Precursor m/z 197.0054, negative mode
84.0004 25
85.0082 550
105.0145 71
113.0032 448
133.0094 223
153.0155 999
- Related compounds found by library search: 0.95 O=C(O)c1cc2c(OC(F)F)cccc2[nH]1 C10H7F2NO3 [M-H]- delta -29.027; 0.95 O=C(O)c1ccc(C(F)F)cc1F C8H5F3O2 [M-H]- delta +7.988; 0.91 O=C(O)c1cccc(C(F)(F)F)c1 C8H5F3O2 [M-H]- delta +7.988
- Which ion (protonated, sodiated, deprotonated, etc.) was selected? [M-H]-
- Predicted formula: C9H4F2O3
- Rings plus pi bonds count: 7
- What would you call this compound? 4,6-difluoro-1-benzofuran-3-carboxylic acid
- Annotation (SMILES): O=C(O)c1coc2cc(F)cc(F)c12
- MS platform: Orbitrap ID-X, MSn scans merged into one pseudo-MS2
- Which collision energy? stepped or merged NCE 15/20/40/60
